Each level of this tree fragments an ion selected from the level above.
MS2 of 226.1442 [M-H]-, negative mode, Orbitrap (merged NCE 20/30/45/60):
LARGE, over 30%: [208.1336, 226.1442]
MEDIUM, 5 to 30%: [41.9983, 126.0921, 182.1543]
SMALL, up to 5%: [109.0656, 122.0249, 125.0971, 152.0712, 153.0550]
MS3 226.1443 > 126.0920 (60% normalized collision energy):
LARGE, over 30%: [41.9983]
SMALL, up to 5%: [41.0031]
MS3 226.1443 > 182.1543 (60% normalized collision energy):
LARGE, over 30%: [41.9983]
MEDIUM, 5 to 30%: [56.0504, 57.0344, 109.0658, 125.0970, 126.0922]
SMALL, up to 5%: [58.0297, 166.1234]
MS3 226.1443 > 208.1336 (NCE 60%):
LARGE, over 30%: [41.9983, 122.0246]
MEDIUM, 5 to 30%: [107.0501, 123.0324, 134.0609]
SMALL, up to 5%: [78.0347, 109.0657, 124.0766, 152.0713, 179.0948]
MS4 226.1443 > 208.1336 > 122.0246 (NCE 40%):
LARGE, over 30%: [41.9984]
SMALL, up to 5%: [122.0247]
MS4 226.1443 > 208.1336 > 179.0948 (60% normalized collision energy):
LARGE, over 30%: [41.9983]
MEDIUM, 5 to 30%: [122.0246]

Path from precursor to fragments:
C12H20NO3- -(C5H8O2)-> C7H12NO-
C12H20NO3- -(CO2)-> C11H20NO-
C12H20NO3- -(H2O)-> C12H18NO2- -(C6H14)-> C6H4NO2-
C12H20NO3- -(H2O)-> C12H18NO2- -(C2H5)-> C10H13NO2-
- Identify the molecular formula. C12H21NO3
- Any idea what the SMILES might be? CC(C)(C)NC(=O)CC1(C(=O)O)CCCC1
